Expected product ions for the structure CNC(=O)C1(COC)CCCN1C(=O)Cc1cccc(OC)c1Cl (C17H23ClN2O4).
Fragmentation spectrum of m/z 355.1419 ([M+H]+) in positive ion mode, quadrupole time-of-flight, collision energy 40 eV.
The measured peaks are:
strong (>30%): 114.092
medium (5-30%): 82.066 155.026
weak (<5%): 100.076 110.060 141.102
